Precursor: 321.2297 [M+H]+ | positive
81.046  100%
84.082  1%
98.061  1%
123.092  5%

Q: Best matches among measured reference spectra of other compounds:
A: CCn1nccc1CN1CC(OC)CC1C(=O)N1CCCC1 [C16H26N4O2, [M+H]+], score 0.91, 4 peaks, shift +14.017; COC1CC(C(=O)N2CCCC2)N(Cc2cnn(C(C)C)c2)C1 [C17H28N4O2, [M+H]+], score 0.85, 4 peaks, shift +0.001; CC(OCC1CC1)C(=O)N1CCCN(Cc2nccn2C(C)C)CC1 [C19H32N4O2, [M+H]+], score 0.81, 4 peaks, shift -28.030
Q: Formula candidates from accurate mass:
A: C10H28N10S (+1.6 ppm), C17H28N4O2 (+3.7 ppm), C16H32O6 (+7.9 ppm), C22H28N2 (-8.8 ppm); 12 CHNOPSFCl formulas within 10 ppm
Q: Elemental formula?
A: C17H28N4O2
Q: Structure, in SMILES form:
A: C1(C(=O)N2CCCC2)CC(OC)CN1Cc1ccnn1C(C)C
Q: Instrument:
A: Bruker timsTOF Pro 2
Q: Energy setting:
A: 60 eV
